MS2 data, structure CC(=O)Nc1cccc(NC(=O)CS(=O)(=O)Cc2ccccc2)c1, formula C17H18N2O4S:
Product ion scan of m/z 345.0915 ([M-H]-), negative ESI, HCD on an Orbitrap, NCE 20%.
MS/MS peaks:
[175.0503  100 / 169.0320  9 / 63.9618  7 / 195.0112  5 / 345.0905  5]
